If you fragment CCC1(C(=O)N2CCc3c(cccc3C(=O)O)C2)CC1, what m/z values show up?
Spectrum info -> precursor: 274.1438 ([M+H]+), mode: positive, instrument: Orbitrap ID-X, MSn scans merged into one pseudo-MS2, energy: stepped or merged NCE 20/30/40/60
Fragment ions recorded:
**Dominant, above 30% of base peak** 91.0541 [C7H7+], 115.0541 [C9H7+], 117.0698 [C9H9+], 176.0705 [C10H10NO2+], 204.0653 [C11H10NO3+], 274.1436 [C16H20NO3+]
**Intermediate, 5-30%** 65.0385 [C5H5+], 69.0697 [C5H9+], 71.0853 [C5H11+], 97.0646 [C6H9O+], 103.0541 [C8H7+], 130.0650 [C9H8N+], 131.0729 [C9H9N+], 158.0599 [C10H8NO+], 161.0596 [C10H9O2+], 162.0549 [C9H8NO2+], 246.1489 [C15H20NO2+]
**Minor, below 5%** 41.0385 [C3H5+], 89.0385 [C7H5+], 116.0494 [C8H6N+]
